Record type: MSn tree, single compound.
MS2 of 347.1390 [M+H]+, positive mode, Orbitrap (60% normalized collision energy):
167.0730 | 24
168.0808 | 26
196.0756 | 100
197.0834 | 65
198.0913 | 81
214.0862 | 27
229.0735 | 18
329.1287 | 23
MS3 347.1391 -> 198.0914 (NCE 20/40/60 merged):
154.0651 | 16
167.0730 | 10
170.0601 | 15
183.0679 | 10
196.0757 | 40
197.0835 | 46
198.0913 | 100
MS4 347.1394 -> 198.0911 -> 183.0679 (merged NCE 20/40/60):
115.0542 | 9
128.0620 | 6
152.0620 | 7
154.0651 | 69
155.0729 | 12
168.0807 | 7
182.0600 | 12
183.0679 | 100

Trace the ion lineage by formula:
C21H19N2O3+ -(C8H7NO2)-> C13H12NO+ -(CH3)-> C12H9NO+
formula	C21H18N2O3
smiles	Cc1cccc(O)c1NC(=O)c1cncc(-c2ccc3c(c2)CCO3)c1
